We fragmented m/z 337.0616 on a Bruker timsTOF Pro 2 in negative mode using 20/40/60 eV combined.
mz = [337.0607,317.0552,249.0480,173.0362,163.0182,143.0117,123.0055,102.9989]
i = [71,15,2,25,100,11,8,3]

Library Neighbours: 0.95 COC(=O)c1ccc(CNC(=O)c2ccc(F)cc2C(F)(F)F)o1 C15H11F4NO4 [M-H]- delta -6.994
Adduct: [M-H]-
Formula: C16H10F4N2O2
Fragments: 317.0552 C16H8F3N2O2-; 173.0362 C9H5N2O2-; 163.0182 C7H3F4-
Smiles: Cc1nc2ccc(NC(=O)c3ccc(F)cc3C(F)(F)F)cc2o1
